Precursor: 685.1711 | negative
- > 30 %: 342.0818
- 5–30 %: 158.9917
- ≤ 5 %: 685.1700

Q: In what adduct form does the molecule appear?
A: [2M-H]-
Q: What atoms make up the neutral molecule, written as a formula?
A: C15H18FNO5S
Q: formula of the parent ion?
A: C30H35F2N2O10S2-
Q: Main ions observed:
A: 342.0818 C15H17FNO5S-; 158.9917 C6H4FO2S-
Q: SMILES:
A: CC(CC(=O)N1CCC(C(=O)O)C1)S(=O)(=O)c1ccc(F)cc1
Q: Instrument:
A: Bruker timsTOF Pro 2
Q: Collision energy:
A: 20 eV
Q: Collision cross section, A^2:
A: 239.8
